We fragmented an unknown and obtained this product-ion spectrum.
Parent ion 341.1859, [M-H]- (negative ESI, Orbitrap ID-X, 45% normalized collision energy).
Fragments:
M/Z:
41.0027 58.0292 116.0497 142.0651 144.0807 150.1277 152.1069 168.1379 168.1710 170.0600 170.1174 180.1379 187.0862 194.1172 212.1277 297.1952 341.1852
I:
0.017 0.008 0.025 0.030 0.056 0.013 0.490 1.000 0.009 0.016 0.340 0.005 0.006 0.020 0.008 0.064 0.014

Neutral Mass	342.1943
Neutral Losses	CO2 (carbon dioxide) to 297.1952
Formula	C20H26N2O3
Class	Carboxylic acids and derivatives / Amino acids, peptides, and analogues
Groups	carboxylic acid, amide, benzene ring, indole
Smiles	OC(=O)CC1(CNC(=O)CCc2c[nH]c3ccccc23)CCCCC1
